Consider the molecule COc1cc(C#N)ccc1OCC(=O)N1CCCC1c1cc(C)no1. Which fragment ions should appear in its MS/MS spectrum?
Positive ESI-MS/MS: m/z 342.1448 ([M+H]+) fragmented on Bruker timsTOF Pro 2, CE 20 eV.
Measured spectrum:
intense (over 30%): m/z 342.145, 136.076
moderate (5 to 30%): m/z 165.103, 162.055, 153.102, 153.078, 125.084, 70.065
faint (up to 5%): m/z 207.077, 194.105, 179.080, 124.076, 97.052
